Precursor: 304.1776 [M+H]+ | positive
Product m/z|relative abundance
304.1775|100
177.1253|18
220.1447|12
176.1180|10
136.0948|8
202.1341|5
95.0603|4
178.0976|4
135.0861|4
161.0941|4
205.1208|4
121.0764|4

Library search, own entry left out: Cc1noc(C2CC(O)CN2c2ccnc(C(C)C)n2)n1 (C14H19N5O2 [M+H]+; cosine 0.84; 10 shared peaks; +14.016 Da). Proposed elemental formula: C15H21N5O2. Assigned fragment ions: 220.1447 C12H18N3O+, 202.1341 C12H16N3+, 178.0976 C9H12N3O+, 176.1180 C10H14N3+, 121.0764 C7H9N2+, 95.0603 C5H7N2+. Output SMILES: Cc1noc(C2CC(O)CN2c2ccnc(C(C)(C)C)n2)n1. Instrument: Bruker timsTOF Pro 2. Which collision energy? 20/40/60 eV combined. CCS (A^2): 171.4.
